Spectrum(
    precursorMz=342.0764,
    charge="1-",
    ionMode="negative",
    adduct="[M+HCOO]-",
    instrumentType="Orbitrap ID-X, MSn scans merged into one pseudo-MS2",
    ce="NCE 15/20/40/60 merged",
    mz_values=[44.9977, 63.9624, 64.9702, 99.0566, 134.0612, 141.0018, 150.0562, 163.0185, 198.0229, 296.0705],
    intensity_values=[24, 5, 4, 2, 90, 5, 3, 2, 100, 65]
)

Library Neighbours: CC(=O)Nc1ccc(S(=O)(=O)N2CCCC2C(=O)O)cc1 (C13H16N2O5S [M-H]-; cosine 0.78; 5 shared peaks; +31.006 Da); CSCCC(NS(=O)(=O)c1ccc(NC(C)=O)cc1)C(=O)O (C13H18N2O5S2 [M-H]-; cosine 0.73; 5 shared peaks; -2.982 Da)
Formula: C12H15N3O4S
Fragments: 296.0705 C12H14N3O4S-, 198.0229 C8H8NO3S-, 134.0612 C8H8NO-
Smiles: c1cc(C(=O)NC)cc(S(=O)(=O)N2CCNC(=O)C2)c1
